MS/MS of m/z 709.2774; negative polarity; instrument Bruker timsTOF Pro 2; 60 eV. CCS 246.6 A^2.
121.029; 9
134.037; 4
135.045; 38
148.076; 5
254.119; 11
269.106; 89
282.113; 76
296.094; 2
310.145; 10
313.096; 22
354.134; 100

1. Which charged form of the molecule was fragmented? [2M-H]-
2. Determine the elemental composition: C20H21NO5
3. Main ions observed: 354.134 C20H20NO5-; 310.145 C19H20NO3-; 282.113 C17H16NO3-; 254.119 C16H16NO2-; 148.076 C9H10NO-; 135.045 C8H7O2-; 134.037 C8H6O2-; 121.029 C7H5O2-
4. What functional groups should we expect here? carboxylic acid, amide, benzene ring
5. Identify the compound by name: 3-{[3-(3,4-dihydro-2H-1,5-benzodioxepin-7-yl)propanamido]methyl}benzoic acid
6. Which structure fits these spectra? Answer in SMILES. O=C(CCc1ccc2c(c1)OCCCO2)NCc1cccc(C(=O)O)c1
